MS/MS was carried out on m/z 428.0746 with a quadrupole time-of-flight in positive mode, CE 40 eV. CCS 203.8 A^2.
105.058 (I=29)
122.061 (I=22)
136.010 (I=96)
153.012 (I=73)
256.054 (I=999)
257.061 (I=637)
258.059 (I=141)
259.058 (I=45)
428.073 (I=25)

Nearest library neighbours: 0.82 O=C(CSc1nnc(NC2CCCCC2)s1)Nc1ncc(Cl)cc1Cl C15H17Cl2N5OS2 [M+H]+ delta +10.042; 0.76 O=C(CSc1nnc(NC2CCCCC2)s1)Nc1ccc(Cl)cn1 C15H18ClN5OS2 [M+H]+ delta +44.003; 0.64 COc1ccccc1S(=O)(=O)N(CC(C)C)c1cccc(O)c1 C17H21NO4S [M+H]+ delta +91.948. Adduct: [M+H]+. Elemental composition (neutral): C20H17N3O4S2. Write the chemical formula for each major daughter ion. 258.059 C14H12NO2S+, 256.054 C13H10N3OS+, 153.012 C6H5N2OS+, 136.010 C6H4N2S+. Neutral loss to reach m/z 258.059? C6H6N2O2S. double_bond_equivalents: 14. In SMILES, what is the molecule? COc1ccc(S(=O)(=O)N(C)c2ccc(Oc3ncnc4ccsc34)cc2)cc1.
